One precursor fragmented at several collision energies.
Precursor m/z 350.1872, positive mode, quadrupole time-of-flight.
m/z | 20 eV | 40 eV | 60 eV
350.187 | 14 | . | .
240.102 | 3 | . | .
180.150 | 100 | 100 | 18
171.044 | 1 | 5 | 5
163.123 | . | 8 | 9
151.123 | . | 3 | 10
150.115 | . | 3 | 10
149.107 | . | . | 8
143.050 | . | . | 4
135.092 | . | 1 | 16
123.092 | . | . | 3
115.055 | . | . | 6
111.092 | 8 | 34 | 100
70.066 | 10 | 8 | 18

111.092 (C6H11N2+) becomes the base peak at high energy, while 180.150 (C10H18N3+) holds that role at low energy.
adduct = [M+H]+
fragments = 180.150 C10H18N3+, 151.123 C9H15N2+, 135.092 C8H11N2+, 111.092 C6H11N2+, 70.066 C4H8N+
formula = C21H23N3O2
smiles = Cc1nn(C)c(C)c1C1CCCN1C(=O)c1ccc2ccccc2c1O
